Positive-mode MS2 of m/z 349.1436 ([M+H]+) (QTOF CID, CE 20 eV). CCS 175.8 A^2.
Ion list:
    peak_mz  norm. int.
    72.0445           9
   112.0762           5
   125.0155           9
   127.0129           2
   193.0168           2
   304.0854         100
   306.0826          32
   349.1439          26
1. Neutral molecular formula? C17H21ClN4O2
2. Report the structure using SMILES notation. CN(C)C(=O)N1CCC(c2nc(Cc3ccc(Cl)cc3)no2)CC1
